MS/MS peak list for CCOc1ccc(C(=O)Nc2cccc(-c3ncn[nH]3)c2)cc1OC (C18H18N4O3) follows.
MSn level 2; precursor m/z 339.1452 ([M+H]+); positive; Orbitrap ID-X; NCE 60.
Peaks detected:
strong (>30%): 151.0388
medium (5-30%): 65.0381 67.0537 95.0486 108.0202 110.0358 111.0436 141.0543 144.0553 151.0498
weak (<5%): 123.0437 179.0703
